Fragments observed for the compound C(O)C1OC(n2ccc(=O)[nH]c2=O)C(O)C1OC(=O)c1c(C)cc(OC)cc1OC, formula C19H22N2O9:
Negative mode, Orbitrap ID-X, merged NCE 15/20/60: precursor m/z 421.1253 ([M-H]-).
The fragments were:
- TALL (>30%): 195.0657 [C10H11O4-]
- MEDIUM (5-30%): 41.9982 [CNO-]; 151.0763 [C9H11O2-]; 225.0511 [C9H9N2O5-]; 121.0655 [C8H9O-]; 421.1245 [C19H21N2O9-]; 111.0198 [C4H3N2O2-]; 378.1182 [C18H20NO8-]; 182.0454 [C8H8NO4-]
